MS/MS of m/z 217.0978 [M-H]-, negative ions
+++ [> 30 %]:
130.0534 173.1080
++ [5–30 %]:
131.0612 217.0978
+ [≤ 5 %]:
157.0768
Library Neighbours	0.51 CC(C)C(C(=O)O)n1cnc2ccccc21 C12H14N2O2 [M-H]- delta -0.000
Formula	C12H14N2O2
Fragments	173.1080 C11H13N2-; 131.0612 C8H7N2-; 130.0534 C8H6N2-
Smiles	CC(C)(Cc1nc2ccccc2[nH]1)C(=O)O
Instrument	Orbitrap ID-X, MSn scans merged into one pseudo-MS2
Collision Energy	NCE 20/40/45/60 merged
